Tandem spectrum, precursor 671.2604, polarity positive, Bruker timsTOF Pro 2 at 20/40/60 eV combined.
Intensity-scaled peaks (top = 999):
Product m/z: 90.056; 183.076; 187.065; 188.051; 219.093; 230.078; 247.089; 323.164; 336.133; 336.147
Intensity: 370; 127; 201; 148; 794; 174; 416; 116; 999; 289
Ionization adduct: [2M+H]+. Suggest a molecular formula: C16H18FN3O4. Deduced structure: CC(=O)NC(Cc1c[nH]c2cc(F)ccc12)C(=O)NCCC(=O)O.
